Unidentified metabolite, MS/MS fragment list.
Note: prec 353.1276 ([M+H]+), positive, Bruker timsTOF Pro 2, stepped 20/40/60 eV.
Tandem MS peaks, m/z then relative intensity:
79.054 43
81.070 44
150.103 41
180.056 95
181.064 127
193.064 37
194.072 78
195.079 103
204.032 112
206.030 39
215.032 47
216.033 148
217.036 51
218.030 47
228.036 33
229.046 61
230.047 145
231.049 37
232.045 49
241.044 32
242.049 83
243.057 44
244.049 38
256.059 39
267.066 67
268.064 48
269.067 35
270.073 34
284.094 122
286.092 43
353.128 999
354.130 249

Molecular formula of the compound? C18H17ClN6. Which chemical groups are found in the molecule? aniline nitrogen; nitrile; benzene ring; pyridine; piperidine; aryl chloride. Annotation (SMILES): c1ccc(Cl)c2ncc(C#N)c(N3CCCC(Cn4cncn4)C3)c12.
